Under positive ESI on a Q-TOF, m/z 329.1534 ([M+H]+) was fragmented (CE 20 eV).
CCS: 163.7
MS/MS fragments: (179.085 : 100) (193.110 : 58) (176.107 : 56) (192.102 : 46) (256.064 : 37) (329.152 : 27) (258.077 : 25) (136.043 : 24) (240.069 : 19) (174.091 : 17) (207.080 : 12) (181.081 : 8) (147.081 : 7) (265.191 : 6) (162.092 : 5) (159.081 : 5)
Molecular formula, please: C15H24N2O4S
What's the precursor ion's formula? C15H25N2O4S+
Putative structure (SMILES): CCN(CC)S(=O)(=O)N1CCOC(c2cccc(OC)c2)C1
